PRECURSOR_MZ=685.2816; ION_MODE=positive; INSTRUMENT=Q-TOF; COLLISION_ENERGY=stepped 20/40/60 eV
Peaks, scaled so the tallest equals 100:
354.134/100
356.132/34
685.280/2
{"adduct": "[2M+Na]+", "formula": "C18H22ClN3O"}
